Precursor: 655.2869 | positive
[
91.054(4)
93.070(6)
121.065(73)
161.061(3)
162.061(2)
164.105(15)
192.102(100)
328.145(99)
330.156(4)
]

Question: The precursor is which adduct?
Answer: [2M+H]+
Question: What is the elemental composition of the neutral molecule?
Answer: C18H18FN3O2
Question: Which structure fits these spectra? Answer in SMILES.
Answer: CN(C)C(=O)COc1cccc(CNc2cccc(F)c2C#N)c1
Question: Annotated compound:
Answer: 2-(3-{[(2-cyano-3-fluorophenyl)amino]methyl}phenoxy)-N,N-dimethylacetamide
Question: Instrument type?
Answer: Bruker timsTOF Pro 2
Question: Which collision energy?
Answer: 20/40/60 eV combined
